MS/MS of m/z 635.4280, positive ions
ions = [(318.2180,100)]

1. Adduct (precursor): [2M+H]+
2. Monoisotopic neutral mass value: 317.2103
3. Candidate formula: C18H27N3O2
4. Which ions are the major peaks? 318.2180 C18H28N3O2+
5. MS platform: Bruker timsTOF Pro 2
6. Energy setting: 20 eV
7. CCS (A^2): 257.8
